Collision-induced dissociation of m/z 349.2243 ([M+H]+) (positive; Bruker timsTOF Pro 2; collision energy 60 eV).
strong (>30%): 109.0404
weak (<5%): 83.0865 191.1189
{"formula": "C18H28N4O3", "fragments": "191.1189 C11H15N2O+, 109.0404 C5H5N2O+, 83.0865 C6H11+", "smiles": "C1CCCCC1n1nc(C(=O)N2CCCC2(COC)C(N)=O)cc1C"}
